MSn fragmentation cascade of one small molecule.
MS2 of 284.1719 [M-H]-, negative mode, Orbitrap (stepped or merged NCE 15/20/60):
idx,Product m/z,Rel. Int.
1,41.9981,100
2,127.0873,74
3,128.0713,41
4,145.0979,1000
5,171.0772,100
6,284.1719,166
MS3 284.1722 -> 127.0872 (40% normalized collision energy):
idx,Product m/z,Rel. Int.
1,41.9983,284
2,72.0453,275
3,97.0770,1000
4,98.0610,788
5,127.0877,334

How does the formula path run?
C12H22N5O3- -(C6H11N3O2)-> C6H11N2O-
FORMULA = C12H23N5O3
SMILES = CC1(CCCNC(=O)NCCCCC(N)C(=O)O)N=N1
NAME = DiZPK
